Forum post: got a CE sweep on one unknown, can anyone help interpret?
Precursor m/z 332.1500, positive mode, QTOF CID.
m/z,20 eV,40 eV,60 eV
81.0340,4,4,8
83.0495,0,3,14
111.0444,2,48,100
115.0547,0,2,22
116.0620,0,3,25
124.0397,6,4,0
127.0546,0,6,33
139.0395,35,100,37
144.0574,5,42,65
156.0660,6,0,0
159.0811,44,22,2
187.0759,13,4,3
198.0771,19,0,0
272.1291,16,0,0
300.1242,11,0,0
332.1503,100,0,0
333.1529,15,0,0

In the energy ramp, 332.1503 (C18H22NO5+) starts as the base peak and 111.0444 (C6H7O2+) ends as it.
Name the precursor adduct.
[M+H]+
Main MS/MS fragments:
300.1242 C17H18NO4+; 272.1291 C16H18NO3+; 198.0771 C9H12NO4+; 187.0759 C12H11O2+; 159.0811 C11H11O+; 144.0574 C10H8O+; 139.0395 C7H7O3+; 127.0546 C10H7+
Neutral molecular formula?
C18H21NO5
Molecular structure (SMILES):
COCc1ccc(C(=O)N2CC(O)CC2c2cccc(OC)c2)o1
